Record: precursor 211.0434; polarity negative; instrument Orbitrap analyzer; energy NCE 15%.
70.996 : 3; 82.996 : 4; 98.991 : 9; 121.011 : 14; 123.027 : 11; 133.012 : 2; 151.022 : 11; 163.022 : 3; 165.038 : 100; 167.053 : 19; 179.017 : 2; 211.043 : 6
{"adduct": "[M-H]-", "candidate_formulas": "C10H12O3S (-0.2 ppm), C11H5FN4 (+4.0 ppm), C10H10ClFN2 (-4.6 ppm), C7H10F2O5 (+4.9 ppm); 7 CHNOPSFCl formulas within 5 ppm", "formula": "C10H12O3S", "fragments": "167.053 C9H11OS-; 165.038 C9H9OS-; 151.022 C8H7OS-; 123.027 C7H7S-; 121.011 C7H5S-", "neutral_losses": "CO2 (carbon dioxide) to 167.053; CH2O2 (formic acid (or H2O + CO)) to 165.038", "rdbe": "5", "smiles": "O=C(O)C1(c2cccs2)CCOCC1"}
